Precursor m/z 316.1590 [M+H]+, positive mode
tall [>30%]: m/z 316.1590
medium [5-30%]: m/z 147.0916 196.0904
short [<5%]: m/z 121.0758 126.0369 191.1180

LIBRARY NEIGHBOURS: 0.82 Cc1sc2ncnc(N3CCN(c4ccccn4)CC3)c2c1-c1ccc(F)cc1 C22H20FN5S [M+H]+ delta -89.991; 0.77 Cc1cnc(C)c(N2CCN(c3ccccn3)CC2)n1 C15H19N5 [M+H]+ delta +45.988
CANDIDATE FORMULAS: C16H21N5S (-0.1 ppm), C12H26FNO5S (+0.5 ppm), C13H19F2N5O2 (+3.3 ppm), C13H28ClFNO2P (-4.1 ppm), C13H27F2NOS2 (+4.8 ppm); 17 CHNOPSFCl formulas within 5 ppm
FORMULA: C16H21N5S
FRAGMENTS: 196.0904 C9H14N3S+, 147.0916 C9H11N2+
RDBE: 9
SMILES: c1(N2CCN(c3ccccn3)CC2)nc(SC)nc(C)c1C
NAME: 4,5-dimethyl-2-(methylsulfanyl)-6-[4-(pyridin-2-yl)piperazin-1-yl]pyrimidine
INSTRUMENT: Orbitrap ID-X
COLLISION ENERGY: NCE 20%
